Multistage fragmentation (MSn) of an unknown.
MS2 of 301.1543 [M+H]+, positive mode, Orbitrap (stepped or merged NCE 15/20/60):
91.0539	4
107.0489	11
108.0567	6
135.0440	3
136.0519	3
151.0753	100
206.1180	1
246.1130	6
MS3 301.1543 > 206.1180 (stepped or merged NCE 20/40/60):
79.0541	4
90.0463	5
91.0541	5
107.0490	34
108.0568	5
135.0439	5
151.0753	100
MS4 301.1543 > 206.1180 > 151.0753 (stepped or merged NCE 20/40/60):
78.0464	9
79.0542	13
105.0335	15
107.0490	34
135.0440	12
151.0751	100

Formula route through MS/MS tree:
C17H21N2O3+ -(C5H5NO)-> C12H16NO2+ -(C3H5N)-> C9H11O2+
What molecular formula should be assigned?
C17H20N2O3
Structure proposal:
COc1ccc(CN2CC(Oc3ccncc3)C2)cc1OC
